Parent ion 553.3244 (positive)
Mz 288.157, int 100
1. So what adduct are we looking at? [2M+Na]+
2. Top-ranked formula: C15H23NO3
3. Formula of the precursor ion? C30H46N2NaO6+
4. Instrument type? Bruker timsTOF Pro 2
5. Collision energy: 20/40/60 eV combined
6. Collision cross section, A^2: 237.8
